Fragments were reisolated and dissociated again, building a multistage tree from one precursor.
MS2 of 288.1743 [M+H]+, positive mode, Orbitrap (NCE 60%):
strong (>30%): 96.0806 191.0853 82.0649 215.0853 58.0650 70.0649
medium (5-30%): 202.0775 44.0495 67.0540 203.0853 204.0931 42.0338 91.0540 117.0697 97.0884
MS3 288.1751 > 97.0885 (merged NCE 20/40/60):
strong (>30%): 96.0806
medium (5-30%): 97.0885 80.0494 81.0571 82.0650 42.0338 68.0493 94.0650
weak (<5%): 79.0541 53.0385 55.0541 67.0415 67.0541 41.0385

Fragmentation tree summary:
C21H22N+ -(C15H11)-> C6H11N+
{"formula": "C21H21N", "class": "Dibenzocycloheptenes", "smiles": "c1ccc2c(c1)C=Cc1ccccc1C2=C1CCN(C)CC1", "name": "Cyproheptadine"}
